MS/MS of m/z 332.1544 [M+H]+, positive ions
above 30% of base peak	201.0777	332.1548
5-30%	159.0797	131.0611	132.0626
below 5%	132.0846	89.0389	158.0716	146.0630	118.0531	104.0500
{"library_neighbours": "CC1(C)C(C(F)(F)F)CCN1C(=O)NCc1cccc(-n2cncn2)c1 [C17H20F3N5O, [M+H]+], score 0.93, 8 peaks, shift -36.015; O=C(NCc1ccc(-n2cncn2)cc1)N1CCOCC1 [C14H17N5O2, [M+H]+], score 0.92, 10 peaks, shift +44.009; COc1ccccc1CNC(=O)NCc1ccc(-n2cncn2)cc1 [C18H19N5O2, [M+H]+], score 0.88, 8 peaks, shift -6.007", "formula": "C16H21N5OS", "fragments": "201.0777 C10H9N4O+; 158.0716 C9H8N3+; 132.0846 C6H14NS+; 131.0611 C8H7N2+; 89.0389 C7H5+", "smiles": "CCC1CN(C(=O)NCc2ccc(-n3cncn3)cc2)CCS1", "instrument": "Bruker timsTOF Pro 2", "collision_energy": "stepped 20/40/60 eV", "ccs": "194.2"}
